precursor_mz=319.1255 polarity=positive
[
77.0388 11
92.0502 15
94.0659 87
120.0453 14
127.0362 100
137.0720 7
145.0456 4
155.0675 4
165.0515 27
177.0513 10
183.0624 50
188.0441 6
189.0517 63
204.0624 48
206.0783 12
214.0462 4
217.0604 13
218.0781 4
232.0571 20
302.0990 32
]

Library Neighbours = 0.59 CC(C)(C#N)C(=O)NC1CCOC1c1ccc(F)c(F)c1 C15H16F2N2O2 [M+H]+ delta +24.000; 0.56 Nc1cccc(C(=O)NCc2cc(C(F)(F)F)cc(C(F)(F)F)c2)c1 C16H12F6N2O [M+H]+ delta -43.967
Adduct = [M+H]+
Neutral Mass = 318.1180
Formula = C17H16F2N2O2
Fragments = 302.0990 C17H14F2NO2+; 183.0624 C10H9F2O+; 127.0362 C7H5F2+
Groups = amide; benzene ring; aryl fluoride
Smiles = NC(=O)c1cccc(NC(=O)CCCc2ccc(F)c(F)c2)c1
Name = 3-[4-(3,4-difluorophenyl)butanamido]benzamide
Instrument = Bruker timsTOF Pro 2
Collision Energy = 40 eV
Ccs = 165.0
